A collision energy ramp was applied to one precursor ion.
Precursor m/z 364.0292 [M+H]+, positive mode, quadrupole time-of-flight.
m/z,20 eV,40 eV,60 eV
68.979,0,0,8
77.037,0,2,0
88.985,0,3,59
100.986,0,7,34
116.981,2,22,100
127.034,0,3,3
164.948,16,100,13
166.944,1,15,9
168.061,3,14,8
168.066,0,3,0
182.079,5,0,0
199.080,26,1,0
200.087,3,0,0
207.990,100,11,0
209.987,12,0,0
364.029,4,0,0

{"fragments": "207.990 C6H7FNO2S2+, 199.080 C10H11F2NO+, 168.061 C9H8F2N+, 164.948 C4H2FO2S2+, 100.986 C4H2FS+", "formula": "C14H12F3NO3S2", "name": "3-(3,5-difluorophenyl)-4-[(3-fluorothiophen-2-yl)sulfonyl]morpholine", "smiles": "O=S(=O)(c1sccc1F)N1CCOCC1c1cc(F)cc(F)c1"}
